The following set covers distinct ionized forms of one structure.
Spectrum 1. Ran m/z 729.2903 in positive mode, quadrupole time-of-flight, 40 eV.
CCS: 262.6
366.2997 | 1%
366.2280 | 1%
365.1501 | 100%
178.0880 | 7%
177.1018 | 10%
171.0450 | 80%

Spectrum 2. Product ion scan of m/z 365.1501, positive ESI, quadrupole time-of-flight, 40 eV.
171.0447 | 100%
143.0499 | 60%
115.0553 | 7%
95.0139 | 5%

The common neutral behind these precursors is 364.1415 from 729.2903 as [2M+H]+, 364.1428 from 365.1501 as [M+H]+.
Formula	C21H20N2O4
Fragments	from the [2M+H]+ precursor, 365.1501 C21H21N2O4+; 178.0880 C10H12NO2+; 177.1018 C10H13N2O+; 171.0450 C11H7O2+
Smiles	O=C(NC1CCN(C(=O)c2ccco2)CC1)c1cc(O)c2ccccc2c1
